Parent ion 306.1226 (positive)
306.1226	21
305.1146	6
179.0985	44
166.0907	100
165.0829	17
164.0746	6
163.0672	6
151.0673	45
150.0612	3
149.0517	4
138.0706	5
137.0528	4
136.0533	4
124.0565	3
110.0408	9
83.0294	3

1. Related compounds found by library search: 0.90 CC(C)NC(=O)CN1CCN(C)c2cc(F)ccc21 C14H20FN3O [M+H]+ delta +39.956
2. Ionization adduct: [M+H]+
3. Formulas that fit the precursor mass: C9H21ClFN3O5 (-0.2 ppm), C13H15F4N3O (+0.7 ppm), C12H20ClF4NO (-5.3 ppm), C16H20NO3P (-9.0 ppm); 38 CHNOPSFCl formulas within 10 ppm
4. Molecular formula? C13H15F4N3O
5. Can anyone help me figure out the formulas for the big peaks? 166.0907 C6H12F2N2O+; 165.0829 C6H11F2N2O+; 164.0746 C9H9FN2+; 151.0673 C5H9F2N2O+; 110.0408 C3H6F2NO+
6. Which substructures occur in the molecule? amide, aniline nitrogen, benzene ring, trifluoromethyl, aryl fluoride
7. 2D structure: CN1CCN(CC(=O)NCC(F)(F)F)c2ccc(F)cc21
8. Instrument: Bruker timsTOF Pro 2
9. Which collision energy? 20/40/60 eV combined
10. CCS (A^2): 162.4
